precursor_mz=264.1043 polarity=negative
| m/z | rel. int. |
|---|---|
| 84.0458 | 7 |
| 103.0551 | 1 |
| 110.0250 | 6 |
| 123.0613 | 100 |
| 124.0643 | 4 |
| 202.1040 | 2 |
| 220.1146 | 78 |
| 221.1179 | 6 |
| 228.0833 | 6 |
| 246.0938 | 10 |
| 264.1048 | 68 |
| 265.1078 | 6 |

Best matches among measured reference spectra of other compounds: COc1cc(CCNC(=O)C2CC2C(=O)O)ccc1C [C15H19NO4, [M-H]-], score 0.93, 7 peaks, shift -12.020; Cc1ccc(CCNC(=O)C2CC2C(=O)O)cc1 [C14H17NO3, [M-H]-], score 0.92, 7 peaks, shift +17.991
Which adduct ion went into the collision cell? [M-H]-
If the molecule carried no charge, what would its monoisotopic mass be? 265.1114
Possible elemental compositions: C14H16FNO3 (+0.6 ppm), C9H17ClFN5O (+3.8 ppm), C12H13F2N5 (-8.8 ppm), C12H15F4NO (+9.8 ppm); 17 CHNOPSFCl formulas within 10 ppm
Determine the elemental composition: C14H16FNO3
Identify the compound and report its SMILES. Cc1cc(F)ccc1CCNC(=O)C1CC1C(=O)O
Which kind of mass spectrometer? Bruker timsTOF Pro 2
Energy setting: 20/40/60 eV combined
CCS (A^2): 163.8
